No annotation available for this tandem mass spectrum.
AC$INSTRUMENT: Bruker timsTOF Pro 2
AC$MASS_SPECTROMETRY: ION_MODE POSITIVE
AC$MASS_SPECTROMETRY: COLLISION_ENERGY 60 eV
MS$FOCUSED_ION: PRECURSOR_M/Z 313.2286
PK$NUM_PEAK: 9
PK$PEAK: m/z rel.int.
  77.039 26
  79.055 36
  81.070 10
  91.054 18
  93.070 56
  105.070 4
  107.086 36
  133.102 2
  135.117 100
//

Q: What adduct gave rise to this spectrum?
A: [M+H]+
Q: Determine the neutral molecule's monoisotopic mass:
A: 312.2202
Q: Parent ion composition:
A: C20H29N2O+
Q: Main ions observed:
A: 135.117 C10H15+; 107.086 C8H11+; 93.070 C7H9+; 79.055 C6H7+; 77.039 C6H5+
Q: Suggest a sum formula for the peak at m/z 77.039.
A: C6H5+
Q: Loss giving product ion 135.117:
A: C10H14N2O
Q: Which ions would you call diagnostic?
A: 91.054 = benzyl/tropylium; 77.039 = phenyl
Q: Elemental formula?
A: C20H28N2O
Q: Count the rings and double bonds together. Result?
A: 8
Q: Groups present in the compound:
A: amide; secondary amine; benzene ring
Q: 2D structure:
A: Cc1ccc(CNC(=O)CNC23CC4CC(CC(C4)C2)C3)cc1
